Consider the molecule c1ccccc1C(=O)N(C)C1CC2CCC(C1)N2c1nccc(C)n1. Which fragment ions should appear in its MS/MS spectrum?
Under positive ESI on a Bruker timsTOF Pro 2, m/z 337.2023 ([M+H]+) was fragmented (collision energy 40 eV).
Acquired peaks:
202.1346 100 C12H16N3+
176.1190 6 C10H14N3+
174.1033 88 C10H12N3+
161.0949 7 C11H13O+
160.0876 21 C9H10N3+
148.0876 9 C8H10N3+
147.0794 4 C10H11O+
136.0762 5 C8H10NO+
134.0720 5 C7H8N3+
122.0720 21 C6H8N3+
110.0719 87 C5H8N3+
105.0343 11 C7H5O+
93.0709 17 C7H9+
93.0455 4 C5H5N2+
91.0556 9 C7H7+
77.0399 7 C6H5+
Collision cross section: 185.5
